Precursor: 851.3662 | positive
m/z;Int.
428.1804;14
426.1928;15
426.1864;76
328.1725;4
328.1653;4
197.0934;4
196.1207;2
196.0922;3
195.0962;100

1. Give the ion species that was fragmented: [2M+H]+
2. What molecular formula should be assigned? C20H31N3O3S2
3. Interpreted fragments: 195.0962 C10H15N2S+
4. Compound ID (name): N-cyclopentyl-N-(1,1-dioxo-1lambda6-thiolan-3-yl)-2-{4-[(thiophen-3-yl)methyl]piperazin-1-yl}acetamide
5. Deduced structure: O=C(CN1CCN(Cc2ccsc2)CC1)N(C1CCCC1)C1CCS(=O)(=O)C1
6. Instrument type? Bruker timsTOF Pro 2
7. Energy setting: 60 eV
